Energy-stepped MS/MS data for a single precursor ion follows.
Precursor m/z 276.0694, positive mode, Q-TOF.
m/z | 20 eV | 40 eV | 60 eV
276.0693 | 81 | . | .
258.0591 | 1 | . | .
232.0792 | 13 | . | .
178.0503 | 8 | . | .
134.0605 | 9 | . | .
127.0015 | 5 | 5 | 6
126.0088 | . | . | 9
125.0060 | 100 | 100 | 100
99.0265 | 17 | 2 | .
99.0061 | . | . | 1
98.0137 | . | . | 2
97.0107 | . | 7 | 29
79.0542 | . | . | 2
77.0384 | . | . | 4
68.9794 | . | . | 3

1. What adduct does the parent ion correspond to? [M+H]+
2. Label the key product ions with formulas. 232.0792 C13H14NOS+; 125.0060 C6H5OS+; 99.0265 C5H7S+; 97.0107 C5H5S+
3. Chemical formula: C14H13NO3S
4. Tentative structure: Cc1ccc(C(=O)Nc2ccc(C(=O)O)c(C)c2)s1
